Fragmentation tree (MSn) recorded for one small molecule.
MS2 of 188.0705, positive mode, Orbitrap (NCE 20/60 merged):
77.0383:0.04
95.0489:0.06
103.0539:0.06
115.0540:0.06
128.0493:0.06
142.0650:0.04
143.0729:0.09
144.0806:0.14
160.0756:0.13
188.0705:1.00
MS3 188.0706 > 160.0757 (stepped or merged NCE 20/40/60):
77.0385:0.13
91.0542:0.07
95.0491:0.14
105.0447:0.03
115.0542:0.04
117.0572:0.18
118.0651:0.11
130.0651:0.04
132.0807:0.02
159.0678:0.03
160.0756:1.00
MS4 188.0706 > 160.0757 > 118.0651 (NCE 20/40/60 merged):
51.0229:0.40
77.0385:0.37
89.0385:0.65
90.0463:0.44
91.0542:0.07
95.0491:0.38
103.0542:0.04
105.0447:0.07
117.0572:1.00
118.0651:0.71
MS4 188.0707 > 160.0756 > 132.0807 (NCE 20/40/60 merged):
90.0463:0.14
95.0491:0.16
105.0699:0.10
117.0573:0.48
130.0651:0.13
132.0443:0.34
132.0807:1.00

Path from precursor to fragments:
C11H10NO2+ -(CO)-> C10H10NO+ -(C2H2O)-> C8H8N+
C11H10NO2+ -(CO)-> C10H10NO+ -(CO)-> C9H10N+
1. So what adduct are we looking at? [M+H]+
2. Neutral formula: C11H9NO2
3. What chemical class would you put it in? Quinolines and derivatives
4. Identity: 2-methylquinoline-4-carboxylic acid
5. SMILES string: c1ccc2nc(C)cc(C(=O)O)c2c1
